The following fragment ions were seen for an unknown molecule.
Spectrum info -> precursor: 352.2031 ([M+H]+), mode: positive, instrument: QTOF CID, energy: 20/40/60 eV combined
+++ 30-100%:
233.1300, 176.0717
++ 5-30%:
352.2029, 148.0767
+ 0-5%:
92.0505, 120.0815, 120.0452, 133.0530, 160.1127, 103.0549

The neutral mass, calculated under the [M+H]+ assumption, is 352.2031 - 1.0073 = 351.1958 Da.
10 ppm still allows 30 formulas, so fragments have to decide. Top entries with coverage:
C18H26FN3O3 0.0 ppm, 98%
C21H25N3O2 +3.3 ppm, 98%
C18H29N3O2S -6.3 ppm, 98%
Fragment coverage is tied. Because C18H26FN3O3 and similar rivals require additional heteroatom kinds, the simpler C21H25N3O2 is chosen (+3.3 ppm; RDBE 11).
What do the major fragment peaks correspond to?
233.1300 C13H17N2O2+, loss of C8H9N
176.0717 C10H10NO2+, loss of C11H16N2
148.0767 C9H10NO+, loss of C12H16N2O
120.0815 C8H10N+, loss of C13H16N2O2
92.0505 C6H6N+, loss of C15H20N2O2
Which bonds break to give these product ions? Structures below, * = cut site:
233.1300 *C(C)CNC(=O)c1cccc(NC(=O)CC)c1
176.0717 *C(=O)c1cccc(NC(=O)CC)c1
148.0767 *c1cccc(NC(=O)CC)c1
120.0815 *N1CCc2ccccc21
ID: CCC(=O)Nc1cccc(C(=O)NCC(C)N2CCc3ccccc32)c1  FORMULA: C21H25N3O2
